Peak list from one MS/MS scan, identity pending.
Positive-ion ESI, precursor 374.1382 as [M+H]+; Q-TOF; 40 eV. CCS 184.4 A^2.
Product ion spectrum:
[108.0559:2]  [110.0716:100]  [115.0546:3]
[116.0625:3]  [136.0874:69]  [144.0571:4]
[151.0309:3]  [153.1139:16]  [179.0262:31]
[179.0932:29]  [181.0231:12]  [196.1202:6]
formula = C18H20ClN5O2
smiles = c1c(C(C)NC(=O)NC(C)c2nnc3n2CCC3)oc2ccc(Cl)cc12
